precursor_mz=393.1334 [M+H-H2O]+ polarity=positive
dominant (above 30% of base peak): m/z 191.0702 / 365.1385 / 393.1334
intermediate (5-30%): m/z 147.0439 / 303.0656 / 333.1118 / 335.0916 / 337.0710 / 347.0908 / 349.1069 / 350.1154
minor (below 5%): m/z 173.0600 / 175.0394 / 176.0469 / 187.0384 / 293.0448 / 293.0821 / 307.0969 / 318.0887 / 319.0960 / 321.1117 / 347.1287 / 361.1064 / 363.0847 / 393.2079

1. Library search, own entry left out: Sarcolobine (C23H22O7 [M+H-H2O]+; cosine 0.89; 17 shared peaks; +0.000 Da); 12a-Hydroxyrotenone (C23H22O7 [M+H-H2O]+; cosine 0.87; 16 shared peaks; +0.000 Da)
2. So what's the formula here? C23H22O7
3. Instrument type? Orbitrap ID-X
4. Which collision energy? stepped or merged NCE 20/45/60
